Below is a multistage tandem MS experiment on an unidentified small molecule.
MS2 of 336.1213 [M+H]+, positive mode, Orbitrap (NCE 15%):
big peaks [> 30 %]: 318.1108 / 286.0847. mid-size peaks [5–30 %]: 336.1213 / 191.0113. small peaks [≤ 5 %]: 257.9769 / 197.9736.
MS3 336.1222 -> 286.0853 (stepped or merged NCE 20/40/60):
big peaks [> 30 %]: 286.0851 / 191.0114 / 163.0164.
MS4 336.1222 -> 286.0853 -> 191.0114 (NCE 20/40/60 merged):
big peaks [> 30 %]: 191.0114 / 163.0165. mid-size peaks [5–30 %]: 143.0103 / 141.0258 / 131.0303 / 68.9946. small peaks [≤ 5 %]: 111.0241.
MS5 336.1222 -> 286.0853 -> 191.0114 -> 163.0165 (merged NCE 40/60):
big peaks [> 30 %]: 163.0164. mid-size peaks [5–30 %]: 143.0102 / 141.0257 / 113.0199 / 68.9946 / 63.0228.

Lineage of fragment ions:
C15H18F4NO3+ -(CH6O2)-> C14H12F4NO+ -(C6H9N)-> C8H3F4O+ -(CO)-> C7H3F4+
FORMULA: C15H17F4NO3
SMILES: COCC1(O)CCN(C(=O)c2cc(C(F)(F)F)ccc2F)CC1
